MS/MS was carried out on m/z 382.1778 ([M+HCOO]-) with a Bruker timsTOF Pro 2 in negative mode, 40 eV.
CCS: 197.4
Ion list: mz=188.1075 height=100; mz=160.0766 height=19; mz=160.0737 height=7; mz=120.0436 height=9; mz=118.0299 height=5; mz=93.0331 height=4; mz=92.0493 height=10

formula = C20H23N3O2
smiles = O=C(NCCc1ccncc1)NC1CC2(CCC2)Oc2ccccc21
name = 3-{3,4-dihydrospiro[1-benzopyran-2,1'-cyclobutan]-4-yl}-1-[2-(pyridin-4-yl)ethyl]urea
